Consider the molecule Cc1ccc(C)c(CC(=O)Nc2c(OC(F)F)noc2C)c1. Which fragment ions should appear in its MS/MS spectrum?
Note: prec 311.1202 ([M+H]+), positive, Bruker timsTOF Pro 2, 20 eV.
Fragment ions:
-----
• 119.0861:1000 C9H11+
• 291.1145:512 C15H16FN2O3+
• 125.0351:167
• 311.1204:95 C15H17F2N2O3+
• 145.0413:47 C5H6FN2O2+
• 243.1133:40 C14H15N2O2+
• 271.1077:22 C15H15N2O3+
• 156.0811:22
-----
Collision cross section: 166.5
